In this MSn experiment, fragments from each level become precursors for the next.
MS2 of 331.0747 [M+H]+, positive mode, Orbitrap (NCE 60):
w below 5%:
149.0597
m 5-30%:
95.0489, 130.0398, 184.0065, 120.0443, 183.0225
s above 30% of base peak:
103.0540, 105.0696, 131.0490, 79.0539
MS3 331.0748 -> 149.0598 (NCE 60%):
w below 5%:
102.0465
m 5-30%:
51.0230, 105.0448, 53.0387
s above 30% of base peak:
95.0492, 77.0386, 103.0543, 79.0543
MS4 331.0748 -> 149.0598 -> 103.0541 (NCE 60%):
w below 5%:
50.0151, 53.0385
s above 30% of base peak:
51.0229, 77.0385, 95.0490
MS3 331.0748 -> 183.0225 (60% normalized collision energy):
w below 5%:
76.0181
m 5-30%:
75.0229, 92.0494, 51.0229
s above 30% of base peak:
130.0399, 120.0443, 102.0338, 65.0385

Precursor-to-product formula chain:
C16H15N2O4S+ -(C7H6N2O2S)-> C9H9O2+ -(CH2O2)-> C8H7+
C16H15N2O4S+ -(C9H8O2)-> C7H7N2O2S+
Formula: C16H14N2O4S
Smiles: N#Cc1ccccc1S(=O)(=O)NCCc1cccc(C(=O)O)c1
